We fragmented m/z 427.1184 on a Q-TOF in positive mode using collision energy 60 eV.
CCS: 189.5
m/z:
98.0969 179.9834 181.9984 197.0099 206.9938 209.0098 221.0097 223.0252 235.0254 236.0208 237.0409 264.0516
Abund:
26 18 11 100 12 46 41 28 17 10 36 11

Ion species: [M+H]+
What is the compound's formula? C16H22ClF3N4O2S
Main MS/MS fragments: 264.0516 C10H10ClF3N3+; 236.0208 C8H6ClF3N3+; 206.9938 C7H3ClF3N2+; 181.9984 C6H4ClF3N+; 98.0969 C6H12N+
Give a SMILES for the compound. O=S(=O)(N1CCCCCC1)N1CCN(c2ncc(C(F)(F)F)cc2Cl)CC1
